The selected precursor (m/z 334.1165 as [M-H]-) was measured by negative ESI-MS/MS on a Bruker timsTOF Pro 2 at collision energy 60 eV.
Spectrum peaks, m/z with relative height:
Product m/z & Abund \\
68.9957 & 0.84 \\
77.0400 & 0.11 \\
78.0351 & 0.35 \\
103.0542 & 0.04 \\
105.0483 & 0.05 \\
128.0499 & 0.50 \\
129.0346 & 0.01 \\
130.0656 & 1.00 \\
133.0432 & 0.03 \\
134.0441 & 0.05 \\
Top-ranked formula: C17H16F3N3O. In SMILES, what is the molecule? O=C(NCc1cccnc1)NC1(C(F)(F)F)CCc2ccccc21.
